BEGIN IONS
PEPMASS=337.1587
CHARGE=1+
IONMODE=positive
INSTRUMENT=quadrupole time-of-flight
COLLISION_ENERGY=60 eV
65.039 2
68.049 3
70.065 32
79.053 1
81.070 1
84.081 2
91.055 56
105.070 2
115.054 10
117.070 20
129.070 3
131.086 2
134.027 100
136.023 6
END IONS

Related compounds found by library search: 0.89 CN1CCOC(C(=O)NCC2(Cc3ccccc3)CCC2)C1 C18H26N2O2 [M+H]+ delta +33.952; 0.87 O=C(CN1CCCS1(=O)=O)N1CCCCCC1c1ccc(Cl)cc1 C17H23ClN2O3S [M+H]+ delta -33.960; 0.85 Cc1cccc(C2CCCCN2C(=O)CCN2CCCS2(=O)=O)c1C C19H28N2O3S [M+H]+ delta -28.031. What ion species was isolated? [M+H]+. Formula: C17H24N2O3S. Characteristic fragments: 91.055 = benzyl/tropylium. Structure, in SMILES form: C1(Cc2ccccc2)CCCCN1C(=O)CN1CCCS1(=O)=O.
